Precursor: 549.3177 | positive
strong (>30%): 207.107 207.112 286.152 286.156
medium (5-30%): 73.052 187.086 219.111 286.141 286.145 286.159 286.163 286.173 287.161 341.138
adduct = [2M+Na]+
neutral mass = 263.1634
formula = C14H21N3O2
fragments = 286.152 C14H21N3NaO2+, 207.112 C11H15N2O2+, 187.086 C11H11N2O+
smiles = CC(CC(=O)NCc1ccc[nH]1)N1CCCCC1=O
name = 3-(2-oxopiperidin-1-yl)-N-[(1H-pyrrol-2-yl)methyl]butanamide
instrument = Bruker timsTOF Pro 2
collision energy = 60 eV
ccs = 223.9
